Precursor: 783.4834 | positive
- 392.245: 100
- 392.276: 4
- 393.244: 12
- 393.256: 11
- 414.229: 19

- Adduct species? [2M+H]+
- Top-ranked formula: C23H29N5O
- Which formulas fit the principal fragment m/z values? 392.245 C23H30N5O+
- In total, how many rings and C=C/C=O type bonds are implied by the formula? 12
- Instrument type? Bruker timsTOF Pro 2
- CE: 20 eV
- CCS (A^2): 275.8
